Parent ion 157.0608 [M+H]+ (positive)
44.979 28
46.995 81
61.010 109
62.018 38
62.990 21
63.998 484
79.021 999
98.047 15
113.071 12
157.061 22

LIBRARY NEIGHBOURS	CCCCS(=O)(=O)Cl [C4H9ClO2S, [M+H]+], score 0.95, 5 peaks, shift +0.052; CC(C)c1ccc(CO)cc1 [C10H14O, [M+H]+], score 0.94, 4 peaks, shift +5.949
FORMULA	C6H8N2O3
NAME	5-Methoxy-1-methyl-1H-pyrazole-4-carboxylic acid
SMILES	COc1c(C(=O)O)cnn1C
INSTRUMENT	Orbitrap ID-X
COLLISION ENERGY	NCE 20/30/60 merged
